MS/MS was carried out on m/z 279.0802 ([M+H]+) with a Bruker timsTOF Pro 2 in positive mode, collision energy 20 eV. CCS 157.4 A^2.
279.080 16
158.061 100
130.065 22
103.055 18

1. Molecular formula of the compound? C13H14N2O3S
2. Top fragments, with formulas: 158.061 C10H8NO+; 130.065 C9H8N+
3. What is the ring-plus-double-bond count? 8
4. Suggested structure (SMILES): O=S1(=O)CCCN1Cc1coc(-c2ccccc2)n1
